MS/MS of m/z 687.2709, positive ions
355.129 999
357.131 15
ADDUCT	[2M+Na]+
FORMULA	C17H21ClN4O
FRAGMENTS	355.129 C17H21ClN4NaO+
INSTRUMENT	Bruker timsTOF Pro 2
COLLISION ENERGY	stepped 20/40/60 eV
CCS	250.0
